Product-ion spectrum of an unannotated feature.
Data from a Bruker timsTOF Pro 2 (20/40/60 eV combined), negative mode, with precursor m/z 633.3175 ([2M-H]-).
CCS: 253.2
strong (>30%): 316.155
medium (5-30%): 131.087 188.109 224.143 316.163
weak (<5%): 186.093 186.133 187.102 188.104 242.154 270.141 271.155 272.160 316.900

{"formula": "C18H23NO4", "smiles": "O=C(O)CN(C(=O)c1ccc2c(c1)CCCC2)C1CCOCC1", "name": "2-[N-(oxan-4-yl)-1-(5,6,7,8-tetrahydronaphthalen-2-yl)formamido]acetic acid"}
